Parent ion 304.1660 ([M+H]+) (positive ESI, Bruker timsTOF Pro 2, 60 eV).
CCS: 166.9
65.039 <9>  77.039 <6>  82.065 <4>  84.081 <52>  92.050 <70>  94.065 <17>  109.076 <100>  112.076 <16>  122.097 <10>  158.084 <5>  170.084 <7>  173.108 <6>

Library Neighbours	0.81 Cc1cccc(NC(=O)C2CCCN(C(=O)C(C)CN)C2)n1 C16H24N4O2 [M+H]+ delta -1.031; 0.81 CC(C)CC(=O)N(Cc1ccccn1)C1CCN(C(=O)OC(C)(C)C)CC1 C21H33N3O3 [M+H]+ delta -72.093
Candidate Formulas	C16H21N3O3 (+1.4 ppm), C11H24F3N3OS (-1.6 ppm), C14H23F2N3S (+2.1 ppm), C15H26ClNO3 (-4.6 ppm); 20 CHNOPSFCl formulas within 10 ppm
Formula	C16H21N3O3
Fragments	109.076 C6H9N2+, 92.050 C6H6N+, 84.081 C5H10N+
Smiles	Cc1ccnc(NC(=O)C2CCN(C(=O)C3(O)CC3)CC2)c1
Name	1-(1-hydroxycyclopropanecarbonyl)-N-(4-methylpyridin-2-yl)piperidine-4-carboxamide
